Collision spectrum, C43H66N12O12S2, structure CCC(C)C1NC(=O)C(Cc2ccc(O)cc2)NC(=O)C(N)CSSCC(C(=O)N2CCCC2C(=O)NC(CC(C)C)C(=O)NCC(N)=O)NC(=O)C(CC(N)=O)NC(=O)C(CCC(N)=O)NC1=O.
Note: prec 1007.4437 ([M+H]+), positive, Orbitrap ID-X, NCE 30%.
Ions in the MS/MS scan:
70.065;32 / 86.096;29 / 183.149;30 / 211.144;44 / 243.108;25 / 260.136;14 / 285.192;100 / 323.052;19
